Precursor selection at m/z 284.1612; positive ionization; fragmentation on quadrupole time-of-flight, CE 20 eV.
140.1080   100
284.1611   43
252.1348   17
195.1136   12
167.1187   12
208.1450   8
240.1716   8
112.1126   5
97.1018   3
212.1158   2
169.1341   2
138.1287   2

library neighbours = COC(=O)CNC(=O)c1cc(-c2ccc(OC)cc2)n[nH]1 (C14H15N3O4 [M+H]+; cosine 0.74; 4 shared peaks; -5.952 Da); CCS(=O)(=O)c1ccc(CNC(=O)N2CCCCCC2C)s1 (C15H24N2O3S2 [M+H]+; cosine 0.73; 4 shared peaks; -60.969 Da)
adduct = [M+H]+
candidate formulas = C13H27ClFNS (+0.9 ppm), C14H17N7 (-2.2 ppm), C13H21N3O4 (+2.5 ppm), C11H26NO5P (-3.3 ppm); 17 CHNOPSFCl formulas within 10 ppm
formula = C13H21N3O4
smiles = COCc1nn(CC(=O)N2CC(C)CC(C)C2)c(=O)o1
